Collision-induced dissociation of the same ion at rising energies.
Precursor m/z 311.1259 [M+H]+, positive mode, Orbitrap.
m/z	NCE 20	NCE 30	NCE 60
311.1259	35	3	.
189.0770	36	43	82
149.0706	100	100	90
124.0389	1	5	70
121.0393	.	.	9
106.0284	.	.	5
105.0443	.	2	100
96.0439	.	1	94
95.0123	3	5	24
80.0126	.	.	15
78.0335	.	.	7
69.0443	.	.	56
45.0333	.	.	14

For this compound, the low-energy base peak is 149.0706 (C8H9N2O+) and the high-energy base peak is 105.0443 (C6H5N2+).
fragments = 189.0770 C9H9N4O+, 149.0706 C8H9N2O+, 105.0443 C6H5N2+, 80.0126 C4H2NO+, 69.0443 C3H5N2+
formula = C15H14N6O2
smiles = O=C(NCCn1nc(-n2cccn2)ccc1=O)c1ccccn1
